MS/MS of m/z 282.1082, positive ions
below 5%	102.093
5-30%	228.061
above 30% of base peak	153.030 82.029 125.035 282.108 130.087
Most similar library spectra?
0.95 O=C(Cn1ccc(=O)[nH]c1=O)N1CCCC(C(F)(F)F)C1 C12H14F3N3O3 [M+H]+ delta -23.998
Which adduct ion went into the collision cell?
[M+H]+
Molecular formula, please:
C12H15N3O5
Anyone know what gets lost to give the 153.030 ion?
C6H11NO2
Putative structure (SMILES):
O=C(O)CN(CC1CC1)C(=O)Cn1ccc(=O)[nH]c1=O
Instrument:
Bruker timsTOF Pro 2
Energy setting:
stepped 20/40/60 eV
Collision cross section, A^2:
161.4
